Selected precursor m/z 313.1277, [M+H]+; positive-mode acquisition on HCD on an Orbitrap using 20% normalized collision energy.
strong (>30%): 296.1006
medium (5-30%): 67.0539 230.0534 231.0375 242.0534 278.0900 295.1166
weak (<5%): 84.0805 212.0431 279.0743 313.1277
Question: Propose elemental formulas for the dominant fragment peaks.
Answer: 296.1006 C14H13F3N3O+, 295.1166 C14H14F3N4+, 278.0900 C14H11F3N3+, 230.0534 C9H7F3N3O+, 67.0539 C5H7+
Question: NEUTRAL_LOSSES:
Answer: H3N (ammonia) to 296.1006, H2O (water) to 295.1166
Question: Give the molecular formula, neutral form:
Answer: C14H15F3N4O
Question: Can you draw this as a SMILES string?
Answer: NC(CNC(=O)c1cccn2cc(C(F)(F)F)nc12)C1CC1
